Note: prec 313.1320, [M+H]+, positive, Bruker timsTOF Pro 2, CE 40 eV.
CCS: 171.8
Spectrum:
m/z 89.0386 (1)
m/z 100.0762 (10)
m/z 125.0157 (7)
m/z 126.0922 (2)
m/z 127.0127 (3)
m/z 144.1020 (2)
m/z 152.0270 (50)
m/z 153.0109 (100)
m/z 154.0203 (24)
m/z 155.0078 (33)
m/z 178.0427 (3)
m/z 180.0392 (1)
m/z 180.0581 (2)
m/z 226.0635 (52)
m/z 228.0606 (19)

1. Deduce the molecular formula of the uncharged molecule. C15H21ClN2O3
2. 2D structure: Cc1ccc(C(=O)NC(CO)CN2CCOCC2)c(Cl)c1
